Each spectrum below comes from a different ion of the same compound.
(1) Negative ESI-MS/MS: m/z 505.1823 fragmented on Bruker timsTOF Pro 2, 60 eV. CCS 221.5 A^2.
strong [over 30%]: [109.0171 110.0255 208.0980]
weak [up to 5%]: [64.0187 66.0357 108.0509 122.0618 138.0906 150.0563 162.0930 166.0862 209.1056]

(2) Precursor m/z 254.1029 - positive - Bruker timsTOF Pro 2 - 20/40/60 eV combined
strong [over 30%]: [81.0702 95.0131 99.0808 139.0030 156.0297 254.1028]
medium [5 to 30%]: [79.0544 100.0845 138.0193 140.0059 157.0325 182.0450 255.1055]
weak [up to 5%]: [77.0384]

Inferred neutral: 253.0948 from 505.1823 as [2M-H]-; 253.0956 from 254.1029 as [M+H]+
Formula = C12H15NO5
Fragments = from the [M+H]+ precursor, 156.0297 C6H6NO4+; 139.0030 C6H3O4+; 99.0808 C6H11O+; 95.0131 C5H3O2+; 81.0702 C6H9+
Smiles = CC(NC(=O)c1ccc(C(=O)O)o1)C1CCCO1
